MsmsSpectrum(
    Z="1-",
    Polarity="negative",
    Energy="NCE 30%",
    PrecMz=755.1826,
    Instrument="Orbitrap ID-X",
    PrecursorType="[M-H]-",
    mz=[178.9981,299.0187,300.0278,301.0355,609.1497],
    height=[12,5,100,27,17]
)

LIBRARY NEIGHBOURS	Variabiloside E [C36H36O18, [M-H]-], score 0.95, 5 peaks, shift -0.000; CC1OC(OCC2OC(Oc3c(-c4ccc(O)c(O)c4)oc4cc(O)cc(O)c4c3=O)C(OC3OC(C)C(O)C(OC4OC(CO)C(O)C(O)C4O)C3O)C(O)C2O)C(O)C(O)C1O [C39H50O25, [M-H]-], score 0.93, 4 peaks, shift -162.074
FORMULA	C36H36O18
NP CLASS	Shikimates and Phenylpropanoids; Flavonoids
GROUPS	ester, phenol, alcohol, glycoside, benzene ring
SMILES	CC1OC(Oc2c(-c3ccc(O)c(O)c3)oc3cc(O)cc(O)c3c2=O)C(OC2OC(COC(=O)C=Cc3ccc(O)cc3)C(O)C(O)C2O)C(O)C1O
NAME	Quercetin 3-O-[2''-O-(6'''-O-p-coumaroyl)-b-D-glucopyranosyl]-a-L-rhamnopyranoside
MAIN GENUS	Ginkgo
